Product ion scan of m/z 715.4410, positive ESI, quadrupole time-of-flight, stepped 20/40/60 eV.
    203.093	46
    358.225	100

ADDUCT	[2M+H]+
NEUTRAL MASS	357.2165
FORMULA	C19H27N5O2
PRECURSOR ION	C38H55N10O4+
GROUPS	amide; pyrrolidine; pyrazole
NAME	4-{2-ethoxy-6-azaspiro[3.4]octane-6-carbonyl}-1-ethyl-1'-methyl-1H,1'H-3,4'-bipyrazole
SMILES	CCOC1CC2(CCN(C(=O)c3cn(CC)nc3-c3cnn(C)c3)C2)C1
